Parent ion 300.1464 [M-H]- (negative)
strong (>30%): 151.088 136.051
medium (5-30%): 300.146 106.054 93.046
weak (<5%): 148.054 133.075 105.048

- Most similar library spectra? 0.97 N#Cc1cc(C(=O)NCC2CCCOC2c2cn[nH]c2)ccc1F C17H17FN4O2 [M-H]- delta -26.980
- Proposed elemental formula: C15H19N5O2
- Which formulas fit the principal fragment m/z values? 151.088 C8H11N2O-; 136.051 C6H6N3O-; 106.054 C6H6N2-; 93.046 C5H5N2-
- Predicted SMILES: Cc1ncncc1C(=O)NCC1CCCOC1c1cn[nH]c1
- Instrument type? Bruker timsTOF Pro 2
- CE: stepped 20/40/60 eV
- CCS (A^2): 172.2
